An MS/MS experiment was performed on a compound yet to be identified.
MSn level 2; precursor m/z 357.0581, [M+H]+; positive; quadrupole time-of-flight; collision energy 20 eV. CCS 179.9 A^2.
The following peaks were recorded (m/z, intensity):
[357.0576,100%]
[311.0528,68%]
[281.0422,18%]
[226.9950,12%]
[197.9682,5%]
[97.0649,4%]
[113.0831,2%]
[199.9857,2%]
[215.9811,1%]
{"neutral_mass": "356.0501", "precursor_ion": "C14H17N2O5S2+", "neutral_losses": "CH2O2 (formic acid (or H2O + CO)) to 311.0528", "formula": "C14H16N2O5S2", "rdbe": "8", "smiles": "O=C(O)C1(CNS(=O)(=O)c2cnc3ccsc3c2)CCOCC1"}
